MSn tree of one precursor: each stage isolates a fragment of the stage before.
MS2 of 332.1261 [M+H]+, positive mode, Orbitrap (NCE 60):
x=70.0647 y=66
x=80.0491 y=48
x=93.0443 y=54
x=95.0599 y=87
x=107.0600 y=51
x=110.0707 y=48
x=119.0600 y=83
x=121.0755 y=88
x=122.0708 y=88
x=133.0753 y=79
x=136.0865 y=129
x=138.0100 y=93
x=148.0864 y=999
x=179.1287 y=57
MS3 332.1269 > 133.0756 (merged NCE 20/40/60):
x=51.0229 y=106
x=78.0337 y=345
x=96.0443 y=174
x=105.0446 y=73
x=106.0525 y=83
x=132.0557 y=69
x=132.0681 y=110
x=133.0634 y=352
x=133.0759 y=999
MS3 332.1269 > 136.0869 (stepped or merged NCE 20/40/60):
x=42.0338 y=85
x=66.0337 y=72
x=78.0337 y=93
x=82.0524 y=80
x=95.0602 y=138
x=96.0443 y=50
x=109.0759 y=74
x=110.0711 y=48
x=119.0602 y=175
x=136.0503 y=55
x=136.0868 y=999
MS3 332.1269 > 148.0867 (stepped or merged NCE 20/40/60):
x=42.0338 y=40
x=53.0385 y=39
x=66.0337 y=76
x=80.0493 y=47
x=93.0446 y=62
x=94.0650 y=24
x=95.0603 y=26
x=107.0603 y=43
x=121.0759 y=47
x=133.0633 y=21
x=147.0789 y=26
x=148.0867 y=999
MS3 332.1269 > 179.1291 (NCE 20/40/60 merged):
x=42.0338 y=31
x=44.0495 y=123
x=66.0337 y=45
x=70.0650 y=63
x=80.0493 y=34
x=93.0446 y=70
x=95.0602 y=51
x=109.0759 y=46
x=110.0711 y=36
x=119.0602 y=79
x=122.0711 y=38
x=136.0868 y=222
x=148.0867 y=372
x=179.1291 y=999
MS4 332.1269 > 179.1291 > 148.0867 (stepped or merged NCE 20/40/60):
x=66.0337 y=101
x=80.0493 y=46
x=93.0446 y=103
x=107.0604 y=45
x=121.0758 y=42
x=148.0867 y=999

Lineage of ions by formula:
C16H19ClN5O+ -(C8H10ClN3O)-> C8H9N2+
C16H19ClN5O+ -(C9H9ClN2O)-> C7H10N3+
C16H19ClN5O+ -(C8H9ClN2O)-> C8H10N3+
C16H19ClN5O+ -(C7H4ClNO)-> C9H15N4+ -(CH5N)-> C8H10N3+
- Write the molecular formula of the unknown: C16H18ClN5O
- Proposed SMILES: Cc1ccc(N2CC(N(C)C(=O)Nc3ccccc3Cl)C2)nn1
